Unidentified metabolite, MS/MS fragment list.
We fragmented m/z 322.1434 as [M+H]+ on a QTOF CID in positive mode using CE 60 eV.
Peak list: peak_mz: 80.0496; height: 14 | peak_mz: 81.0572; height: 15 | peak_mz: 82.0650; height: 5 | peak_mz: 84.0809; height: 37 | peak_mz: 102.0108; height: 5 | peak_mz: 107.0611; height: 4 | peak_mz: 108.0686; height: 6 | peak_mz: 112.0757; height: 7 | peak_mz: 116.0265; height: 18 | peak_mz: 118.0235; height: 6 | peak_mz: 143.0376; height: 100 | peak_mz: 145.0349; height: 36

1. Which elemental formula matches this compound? C15H20ClN5O
2. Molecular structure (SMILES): Cc1nn(CC(=O)N2CCCC2Cn2cccn2)c(C)c1Cl
3. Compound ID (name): 2-(4-chloro-3,5-dimethyl-1H-pyrazol-1-yl)-1-{2-[(1H-pyrazol-1-yl)methyl]pyrrolidin-1-yl}ethan-1-one
